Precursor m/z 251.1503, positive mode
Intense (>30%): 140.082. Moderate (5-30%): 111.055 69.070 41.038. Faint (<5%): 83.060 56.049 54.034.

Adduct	[M+H]+
Neutral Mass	250.1430
Formula	C12H18N4O2
Rdbe	6
Smiles	O=C(NCc1nc(C2CC2)no1)NC1CCCC1
Instrument	Orbitrap ID-X
Collision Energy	stepped or merged NCE 15/20/60
